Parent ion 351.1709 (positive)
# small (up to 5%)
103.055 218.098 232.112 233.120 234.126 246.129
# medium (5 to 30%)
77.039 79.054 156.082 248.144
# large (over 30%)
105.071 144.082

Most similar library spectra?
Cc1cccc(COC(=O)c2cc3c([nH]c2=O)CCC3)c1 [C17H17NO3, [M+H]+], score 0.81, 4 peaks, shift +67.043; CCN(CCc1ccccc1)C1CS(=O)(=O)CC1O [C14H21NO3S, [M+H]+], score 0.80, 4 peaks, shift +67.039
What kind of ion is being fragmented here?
[M+H]+
What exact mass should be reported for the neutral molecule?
350.1630
Candidate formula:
C21H22N2O3
Which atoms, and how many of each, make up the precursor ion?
C21H23N2O3+
Groups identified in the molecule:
carboxylic acid, amide, benzene ring, indole
Structural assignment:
Cc1ccccc1CN(CC(=O)O)C(=O)Cc1c[nH]c2cccc(C)c12
Instrument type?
Bruker timsTOF Pro 2
Energy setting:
40 eV
Collision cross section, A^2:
183.5
